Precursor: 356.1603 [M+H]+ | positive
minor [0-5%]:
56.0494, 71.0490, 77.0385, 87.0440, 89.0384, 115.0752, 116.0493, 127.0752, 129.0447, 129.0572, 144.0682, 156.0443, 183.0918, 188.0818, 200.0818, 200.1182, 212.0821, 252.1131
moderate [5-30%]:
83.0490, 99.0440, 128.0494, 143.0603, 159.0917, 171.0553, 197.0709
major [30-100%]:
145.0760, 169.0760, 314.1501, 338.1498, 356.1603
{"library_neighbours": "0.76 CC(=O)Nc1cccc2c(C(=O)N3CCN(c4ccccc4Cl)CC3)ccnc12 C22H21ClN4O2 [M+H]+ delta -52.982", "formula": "C19H21N3O4", "fragments": "338.1498 C19H20N3O3+; 314.1501 C17H20N3O3+; 145.0760 C9H9N2+", "neutral_losses": "H2O (water) to 338.1498, C2H2O (ketene) to 314.1501", "class": "Organoheterocyclic compounds > Quinolines and derivatives", "groups": "amide; benzene ring; pyridine; piperidine", "smiles": "CC(=O)Nc1cccc2c(C(=O)N3CCC4(CC3)OCCO4)ccnc12", "name": "N-(4-{1,4-DIOXA-8-AZASPIRO[4.5]DECANE-8-CARBONYL}QUINOLIN-8-YL)ACETAMIDE", "instrument": "Orbitrap ID-X, MSn scans merged into one pseudo-MS2", "collision_energy": "merged NCE 20/30/40/45/60"}
